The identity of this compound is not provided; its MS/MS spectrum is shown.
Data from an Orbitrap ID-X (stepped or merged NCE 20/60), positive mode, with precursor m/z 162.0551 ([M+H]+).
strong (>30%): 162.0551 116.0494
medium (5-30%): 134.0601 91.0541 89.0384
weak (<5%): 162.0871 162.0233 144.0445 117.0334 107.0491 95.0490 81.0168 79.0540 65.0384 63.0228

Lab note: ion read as [M+H]+, so M = 162.0551 - 1.0073 = 161.0478 Da.
Note: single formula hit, C9H7NO2, err +0.9 ppm, RDBE 7 (window 5 ppm).
With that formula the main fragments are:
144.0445 C9H6NO+, loss of water (H2O)
134.0601 C8H8NO+, loss of carbon monoxide (CO)
116.0494 C8H6N+, loss of CH2O2
Interpreted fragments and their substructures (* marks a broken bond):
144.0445 *c1cccc2c(=O)[nH]ccc12
Class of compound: Isoquinolines and derivatives
Record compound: 1,5-isoquinolinediol [C9H7NO2] O=c1[nH]ccc2c(O)cccc12
